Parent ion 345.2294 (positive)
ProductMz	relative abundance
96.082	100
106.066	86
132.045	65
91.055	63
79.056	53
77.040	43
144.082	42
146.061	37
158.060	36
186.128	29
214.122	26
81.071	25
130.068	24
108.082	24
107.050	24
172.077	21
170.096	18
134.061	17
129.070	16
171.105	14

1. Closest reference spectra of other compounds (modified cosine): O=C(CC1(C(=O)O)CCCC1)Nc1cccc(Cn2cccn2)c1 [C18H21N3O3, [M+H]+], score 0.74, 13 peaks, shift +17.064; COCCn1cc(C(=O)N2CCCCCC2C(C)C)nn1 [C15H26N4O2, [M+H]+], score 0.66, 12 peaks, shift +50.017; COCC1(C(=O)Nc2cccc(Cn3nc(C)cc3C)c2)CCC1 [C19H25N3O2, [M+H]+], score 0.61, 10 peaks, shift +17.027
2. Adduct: [M+H]+
3. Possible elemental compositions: C17H33N2O3P (-2.2 ppm), C10H30FN8O2P (+2.3 ppm), C19H28N4O2 (+2.6 ppm), C13H30F2N4O4 (-4.0 ppm), C14H26F2N8 (-7.9 ppm); 22 CHNOPSFCl formulas within 10 ppm
4. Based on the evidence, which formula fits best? C19H28N4O2
5. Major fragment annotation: 132.045 C8H6NO+; 106.066 C7H8N+; 96.082 C6H10N+; 91.055 C7H7+; 79.056 C6H7+
6. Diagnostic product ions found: 91.055 = benzyl/tropylium; 77.040 = phenyl
7. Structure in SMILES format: NC(=O)C1CCCN1Cc1cccc(NC(=O)C2CCCC(N)C2)c1
8. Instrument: Bruker timsTOF Pro 2
9. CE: 60 eV
10. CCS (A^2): 188.0
